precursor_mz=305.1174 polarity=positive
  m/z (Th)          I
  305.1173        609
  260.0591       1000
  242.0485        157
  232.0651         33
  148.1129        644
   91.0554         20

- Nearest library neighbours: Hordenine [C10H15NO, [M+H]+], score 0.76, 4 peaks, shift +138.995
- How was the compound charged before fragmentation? [M+H]+
- Formula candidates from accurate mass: C17H17FO4 (-3.2 ppm), C15H17ClN4O (+3.4 ppm), C10H22F2N2O2S2 (+3.4 ppm), C14H17N4O2P (+4.0 ppm), C15H16F4O2 (+4.9 ppm); 51 CHNOPSFCl formulas within 10 ppm
- Which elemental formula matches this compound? C15H17ClN4O
- Peak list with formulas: 260.0591 C13H11ClN3O+, 242.0485 C13H9ClN3+, 232.0651 C12H11ClN3+, 148.1129 C10H14N+
- Neutral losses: C2H7N (dimethylamine or ethylamine) to 260.0591
- Motif-indicating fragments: 91.0554 = benzyl/tropylium
- Known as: 5-chloro-N-[2-(dimethylamino)-1-phenylethyl]pyrimidine-4-carboxamide
- Top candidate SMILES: CN(C)CC(NC(=O)c1ncncc1Cl)c1ccccc1
- Which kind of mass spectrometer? Bruker timsTOF Pro 2
- Collision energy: 20 eV
- CCS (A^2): 172.5
